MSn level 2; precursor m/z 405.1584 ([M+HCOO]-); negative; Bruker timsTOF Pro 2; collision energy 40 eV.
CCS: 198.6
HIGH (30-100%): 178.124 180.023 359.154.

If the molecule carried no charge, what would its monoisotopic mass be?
360.1605
Which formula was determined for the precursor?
C21H26ClN2O4-
Which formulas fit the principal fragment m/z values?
359.154 C20H24ClN2O2-, 180.023 C9H7ClNO-, 178.124 C11H16NO-
How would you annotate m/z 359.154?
C20H24ClN2O2-
From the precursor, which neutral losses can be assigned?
CH2O2 (formic acid from the adduct) to 359.154
State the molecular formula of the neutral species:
C20H25ClN2O2
Rings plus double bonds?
9
What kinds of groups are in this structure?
amide; benzene ring; aryl chloride
Candidate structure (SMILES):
NC(=O)CC(NC(=O)C12CC3CC(CC(C3)C1)C2)c1cccc(Cl)c1
